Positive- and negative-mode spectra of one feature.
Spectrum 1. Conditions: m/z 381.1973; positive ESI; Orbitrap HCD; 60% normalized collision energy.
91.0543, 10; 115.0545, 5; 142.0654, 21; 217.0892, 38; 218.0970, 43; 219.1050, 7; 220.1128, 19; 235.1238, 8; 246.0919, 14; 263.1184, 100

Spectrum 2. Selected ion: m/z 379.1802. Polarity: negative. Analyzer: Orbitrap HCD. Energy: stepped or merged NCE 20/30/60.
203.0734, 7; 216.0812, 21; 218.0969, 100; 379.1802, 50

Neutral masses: 380.1900 from 381.1973 as [M+H]+; 380.1875 from 379.1802 as [M-H]-.
FORMULA: C26H24N2O
FRAGMENTS: from the [M+H]+ precursor, 263.1184 C17H15N2O+; 220.1128 C16H14N+; 218.0970 C16H12N+; 217.0892 C16H11N+; 142.0654 C10H8N+
CLASS: Quinolines and derivatives / Phenylquinolines
SMILES: CCC(NC(=O)c1c(C)c(-c2ccccc2)nc2ccccc12)c1ccccc1
